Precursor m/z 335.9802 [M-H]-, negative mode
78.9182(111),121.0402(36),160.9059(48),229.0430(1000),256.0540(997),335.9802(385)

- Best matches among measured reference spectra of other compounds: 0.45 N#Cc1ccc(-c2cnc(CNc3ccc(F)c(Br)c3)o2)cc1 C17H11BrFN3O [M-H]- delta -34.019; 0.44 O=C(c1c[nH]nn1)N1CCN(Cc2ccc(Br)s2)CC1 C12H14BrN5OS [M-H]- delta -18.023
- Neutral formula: C13H12BrN3OS
- What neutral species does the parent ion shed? BrH (hydrogen bromide) to 256.0540
- Compound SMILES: CCC(=NNC(=O)c1cccnc1)c1ccc(Br)s1
- Which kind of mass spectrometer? Orbitrap ID-X
- Which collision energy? 20% (normalized)
